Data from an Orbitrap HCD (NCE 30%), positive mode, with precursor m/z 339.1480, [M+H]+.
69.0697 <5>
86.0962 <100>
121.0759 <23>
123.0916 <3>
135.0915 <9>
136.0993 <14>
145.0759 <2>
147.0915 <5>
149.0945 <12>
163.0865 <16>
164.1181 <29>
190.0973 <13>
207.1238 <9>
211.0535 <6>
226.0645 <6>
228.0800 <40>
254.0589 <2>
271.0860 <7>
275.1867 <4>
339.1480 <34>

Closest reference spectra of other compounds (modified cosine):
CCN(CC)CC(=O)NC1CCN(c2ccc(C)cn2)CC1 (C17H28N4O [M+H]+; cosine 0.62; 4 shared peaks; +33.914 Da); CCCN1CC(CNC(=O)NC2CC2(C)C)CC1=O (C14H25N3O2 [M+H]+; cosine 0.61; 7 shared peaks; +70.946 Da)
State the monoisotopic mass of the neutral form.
338.1413
Candidate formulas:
C13H24FN2O5P (+0.1 ppm), C10H23ClN8OS (+0.9 ppm), C15H22N4O3S (-1.6 ppm), C15H28ClO4P (-1.9 ppm), C16H23N2O4P (+3.5 ppm); 23 CHNOPSFCl formulas within 5 ppm
So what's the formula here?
C15H22N4O3S
Proposed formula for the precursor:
C15H23N4O3S+
Assign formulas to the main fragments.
228.0800 C9H14N3O2S+, 164.1181 C9H14N3+, 86.0962 C5H12N+
2D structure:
Cc1cc2c(cc1NC(=O)NC1CCCC1)N(C)S(=O)(=O)N2C
